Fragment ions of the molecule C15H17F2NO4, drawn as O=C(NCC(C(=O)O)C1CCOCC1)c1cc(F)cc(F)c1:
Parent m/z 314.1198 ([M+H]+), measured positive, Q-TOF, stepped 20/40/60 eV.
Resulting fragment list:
(77.039 6)
(81.070 2)
(83.050 5)
(91.054 9)
(93.070 7)
(95.050 100)
(95.086 10)
(97.065 5)
(109.065 2)
(113.020 22)
(139.076 76)
(141.015 34)
(268.119 4)
(278.100 2)
(296.110 65)
